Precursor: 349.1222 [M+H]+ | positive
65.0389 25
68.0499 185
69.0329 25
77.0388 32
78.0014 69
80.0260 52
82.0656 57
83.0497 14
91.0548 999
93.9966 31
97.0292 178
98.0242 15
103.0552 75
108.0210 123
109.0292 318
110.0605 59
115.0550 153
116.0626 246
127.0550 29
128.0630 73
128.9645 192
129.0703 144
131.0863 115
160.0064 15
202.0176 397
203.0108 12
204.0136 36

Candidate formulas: C17H20N2O4S (+1.6 ppm), C22H17FO3 (-3.6 ppm), C13H26ClFO5S (-7.0 ppm), C11H20ClF3N4O3 (-7.7 ppm), C22H20O2S (-10.0 ppm); 93 CHNOPSFCl formulas within 10 ppm
Proposed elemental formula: C17H20N2O4S
Calculate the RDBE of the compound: 9
What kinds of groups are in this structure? amide; sulfonamide; benzene ring; furan
Which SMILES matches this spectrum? CNS(=O)(=O)c1cc(C(=O)NCC2(c3ccccc3)CC2)c(C)o1
Which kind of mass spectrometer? Bruker timsTOF Pro 2
CE: 60 eV
CCS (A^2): 186.5
